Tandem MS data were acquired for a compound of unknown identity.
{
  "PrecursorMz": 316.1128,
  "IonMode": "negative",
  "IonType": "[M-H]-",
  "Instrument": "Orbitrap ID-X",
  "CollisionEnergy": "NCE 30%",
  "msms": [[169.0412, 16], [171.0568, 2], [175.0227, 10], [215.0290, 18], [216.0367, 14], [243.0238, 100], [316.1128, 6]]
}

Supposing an [M-H]- ion, M works out to 316.1128 + 1.0073 = 317.1201 Da.
Neutral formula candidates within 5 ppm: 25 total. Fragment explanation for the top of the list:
C8H21ClFN7OS 0.0 ppm, 91%
C10H18F3N3O5 +0.7 ppm, 89%
C16H19N3O2S +0.9 ppm, 100%
Most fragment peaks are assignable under C16H19N3O2S, so it is kept (+0.9 ppm, RDBE 9).
Assigned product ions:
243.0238 C12H7N2O2S-, loss of diethylamine (C4H11N)
216.0367 C11H8N2OS-, loss of C5H10NO
215.0290 C11H7N2OS-, loss of C5H11NO
169.0412 C10H5N2O-, loss of C6H13NOS
Which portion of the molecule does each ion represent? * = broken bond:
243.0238 *C(=O)CSc1nc(=O)cc(-c2ccccc2)[nH]1
216.0367 *CSc1nc(=O)cc(-c2ccccc2)[nH]1
215.0290 *CSc1nc(=O)cc(-c2ccccc2)[nH]1
169.0412 *c1nc(=O)cc(-c2ccccc2)[nH]1
With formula C16H19N3O2S, the structure that explains the spectrum is CCN(CC)C(=O)CSc1nc(=O)cc(-c2ccccc2)[nH]1.
